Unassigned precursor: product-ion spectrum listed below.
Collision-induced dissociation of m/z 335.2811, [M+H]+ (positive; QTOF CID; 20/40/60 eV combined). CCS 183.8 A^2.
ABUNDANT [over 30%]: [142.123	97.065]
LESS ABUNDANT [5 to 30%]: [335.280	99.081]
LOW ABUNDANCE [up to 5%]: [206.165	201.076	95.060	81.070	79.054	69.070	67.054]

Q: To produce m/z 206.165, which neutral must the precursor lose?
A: C7H15NO
Q: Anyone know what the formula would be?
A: C19H34N4O
Q: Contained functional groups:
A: tertiary amine, piperidine, pyrazole
Q: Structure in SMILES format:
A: CCN1CCCC(CN(C)CC2CCOCC2)C1c1cnn(C)c1
